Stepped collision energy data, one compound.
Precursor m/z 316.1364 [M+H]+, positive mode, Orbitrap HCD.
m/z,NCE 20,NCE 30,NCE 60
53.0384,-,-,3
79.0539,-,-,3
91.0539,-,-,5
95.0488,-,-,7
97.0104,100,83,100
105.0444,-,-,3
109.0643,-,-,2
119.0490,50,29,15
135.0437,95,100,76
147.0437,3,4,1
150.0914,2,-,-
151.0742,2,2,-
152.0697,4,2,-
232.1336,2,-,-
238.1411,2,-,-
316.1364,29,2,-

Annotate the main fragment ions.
119.0490 C8H7O+, 97.0104 C5H5S+
Neutral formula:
C18H21NO2S
Which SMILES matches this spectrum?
Cc1ccccc1C(=O)N(Cc1cccs1)C1CCOCC1
